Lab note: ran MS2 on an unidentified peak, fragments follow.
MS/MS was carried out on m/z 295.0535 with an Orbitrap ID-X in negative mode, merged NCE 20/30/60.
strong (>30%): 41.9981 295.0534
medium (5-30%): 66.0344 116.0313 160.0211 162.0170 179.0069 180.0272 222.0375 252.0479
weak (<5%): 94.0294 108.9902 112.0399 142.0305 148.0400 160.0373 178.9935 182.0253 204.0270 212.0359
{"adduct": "[M-H]-", "formula": "C10H11F3N2O5", "smiles": "O=c1[nH]c(=O)n(C2CC(O)C(CO)O2)cc1C(F)(F)F", "name": "Trifluridine"}
